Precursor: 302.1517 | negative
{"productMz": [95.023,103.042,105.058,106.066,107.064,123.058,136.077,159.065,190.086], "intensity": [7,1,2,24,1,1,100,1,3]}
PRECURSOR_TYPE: [M-H]-. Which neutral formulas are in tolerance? C16H21N3O3 (+2.3 ppm), C14H26NO4P (-3.2 ppm), C12H25F3NO2P (+4.9 ppm), C14H18FN7 (-5.9 ppm); 20 CHNOPSFCl formulas within 10 ppm. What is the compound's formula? C16H21N3O3. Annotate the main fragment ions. 136.077 C8H10NO-; 106.066 C7H8N-; 95.023 C4H3N2O-. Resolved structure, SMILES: CCCc1noc(CCC(=O)Nc2cccc(COC)c2)n1. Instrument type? Bruker timsTOF Pro 2. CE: 40 eV. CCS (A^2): 184.9.
